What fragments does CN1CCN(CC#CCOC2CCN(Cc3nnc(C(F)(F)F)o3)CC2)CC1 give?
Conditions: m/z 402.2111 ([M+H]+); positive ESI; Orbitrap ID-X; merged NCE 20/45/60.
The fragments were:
**BIG PEAKS, over 30%** 96.0803 [C6H10N+]; 98.0834 [C5H10N2+]; 402.2107 [C18H27F3N5O2+]
**MID-SIZE PEAKS, 5 to 30%** 58.0648 [C3H8N+]; 70.0647 [C4H8N+]; 98.0959 [C6H12N+]; 113.1068 [C6H13N2+]; 149.1068 [C9H13N2+]; 264.2066 [C15H26N3O+]
**SMALL PEAKS, up to 5%** 55.0540 [C4H7+]; 79.0536 [C6H7+]; 94.0647 [C6H8N+]; 97.0757 [C5H9N2+]; 106.0646 [C7H8N+]; 108.0804 [C7H10N+]; 151.1225 [C9H15N2+]
